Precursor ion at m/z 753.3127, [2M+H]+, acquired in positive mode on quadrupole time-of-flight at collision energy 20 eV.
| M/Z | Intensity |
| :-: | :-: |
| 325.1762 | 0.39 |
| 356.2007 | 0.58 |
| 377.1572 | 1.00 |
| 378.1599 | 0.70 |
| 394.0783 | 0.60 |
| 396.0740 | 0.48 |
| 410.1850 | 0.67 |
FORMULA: C21H20N4O3
RDBE: 14
